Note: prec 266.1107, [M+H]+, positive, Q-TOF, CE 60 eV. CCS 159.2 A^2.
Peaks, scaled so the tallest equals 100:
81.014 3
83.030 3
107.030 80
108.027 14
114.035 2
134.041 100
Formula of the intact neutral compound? C13H13F2N3O
Deduced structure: N#Cc1ccc(F)c(CN2CC(F)CC2C(N)=O)c1
Annotated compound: (2S,4R)-1-[(5-cyano-2-fluorophenyl)methyl]-4-fluoropyrrolidine-2-carboxamide
